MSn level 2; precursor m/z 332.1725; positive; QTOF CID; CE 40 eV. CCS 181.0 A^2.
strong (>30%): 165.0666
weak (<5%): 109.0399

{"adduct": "[M+H]+", "formula": "C16H21N5O3", "smiles": "Cc1c(C(=O)NC2CCCC2Oc2cn[nH]c2)nn2c1OCCC2"}
